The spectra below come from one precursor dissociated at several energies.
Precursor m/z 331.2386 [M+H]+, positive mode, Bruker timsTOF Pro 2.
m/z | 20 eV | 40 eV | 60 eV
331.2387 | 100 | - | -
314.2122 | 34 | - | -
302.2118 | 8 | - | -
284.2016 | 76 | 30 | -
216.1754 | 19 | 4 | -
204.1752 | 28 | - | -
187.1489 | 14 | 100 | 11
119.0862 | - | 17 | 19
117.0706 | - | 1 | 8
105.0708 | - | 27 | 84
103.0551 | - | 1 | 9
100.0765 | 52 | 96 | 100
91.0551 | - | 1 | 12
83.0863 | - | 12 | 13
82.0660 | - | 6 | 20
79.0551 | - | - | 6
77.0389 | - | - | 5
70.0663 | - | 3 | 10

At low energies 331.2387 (C20H31N2O2+) dominates the spectrum; 100.0765 (C5H10NO+) does so at high energies.
1. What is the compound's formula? C20H30N2O2
2. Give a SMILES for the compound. NC1(C(=O)NCCc2ccc(C3CCCCC3)cc2)CCOCC1
3. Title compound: 4-amino-N-[2-(4-cyclohexylphenyl)ethyl]oxane-4-carboxamide
